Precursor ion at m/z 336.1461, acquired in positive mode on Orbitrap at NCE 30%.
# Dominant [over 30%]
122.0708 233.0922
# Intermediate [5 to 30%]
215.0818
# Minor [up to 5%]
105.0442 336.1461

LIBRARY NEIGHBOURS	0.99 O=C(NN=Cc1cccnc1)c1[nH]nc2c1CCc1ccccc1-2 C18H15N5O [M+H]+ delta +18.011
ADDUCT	[M+H]+
CANDIDATE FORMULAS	C11H22F4N3O2P (+0.7 ppm), C18H17N5O2 (+1.8 ppm), C16H22N3O3P (-3.1 ppm), C17H22ClN3O2 (-3.7 ppm), C13H18ClN9 (+4.3 ppm); 26 CHNOPSFCl formulas within 5 ppm
FORMULA	C18H17N5O2
SMILES	CCOc1cccc(-c2cc(C(=O)NN=Cc3cccnc3)[nH]n2)c1
